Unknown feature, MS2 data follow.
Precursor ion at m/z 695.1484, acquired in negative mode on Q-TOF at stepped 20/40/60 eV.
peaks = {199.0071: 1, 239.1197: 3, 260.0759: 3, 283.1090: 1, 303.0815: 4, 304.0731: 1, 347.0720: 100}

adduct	[2M-H]-
formula	C16H16N2O5S
groups	carboxylic acid, amide, aniline nitrogen, sulfonamide, benzene ring
smiles	Cc1cc(C(N)=O)ccc1NS(=O)(=O)c1ccc(C(=O)O)c(C)c1
